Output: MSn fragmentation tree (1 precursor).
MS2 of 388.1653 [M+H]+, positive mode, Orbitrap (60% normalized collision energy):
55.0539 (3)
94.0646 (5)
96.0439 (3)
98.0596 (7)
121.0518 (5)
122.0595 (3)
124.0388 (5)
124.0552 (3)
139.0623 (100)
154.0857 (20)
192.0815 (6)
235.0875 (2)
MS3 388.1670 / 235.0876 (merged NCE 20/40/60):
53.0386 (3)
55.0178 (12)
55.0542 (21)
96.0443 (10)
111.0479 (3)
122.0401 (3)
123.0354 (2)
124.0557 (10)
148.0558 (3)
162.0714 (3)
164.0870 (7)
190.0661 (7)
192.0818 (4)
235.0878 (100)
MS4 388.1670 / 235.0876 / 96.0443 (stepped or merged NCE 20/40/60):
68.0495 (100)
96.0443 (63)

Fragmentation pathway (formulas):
C20H23FN3O4+, minus C8H11NO2 gives C12H12FN2O2+, minus C7H6FNO gives C5H6NO+
Candidate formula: C20H22FN3O4
Propose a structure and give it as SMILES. COc1cccc(NC(=O)NCC2CC(=O)N(c3ccc(F)cc3)C2)c1OC
